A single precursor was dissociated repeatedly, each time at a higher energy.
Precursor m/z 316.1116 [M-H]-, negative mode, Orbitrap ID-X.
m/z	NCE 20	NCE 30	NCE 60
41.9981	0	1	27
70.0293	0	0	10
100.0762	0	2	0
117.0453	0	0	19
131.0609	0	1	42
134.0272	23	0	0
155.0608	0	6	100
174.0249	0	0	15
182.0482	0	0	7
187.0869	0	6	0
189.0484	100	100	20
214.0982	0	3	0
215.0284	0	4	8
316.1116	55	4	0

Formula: C16H19N3O2S
Smiles: Cc1ccc(-c2ncccc2NC(=O)N2CCCC2CO)s1
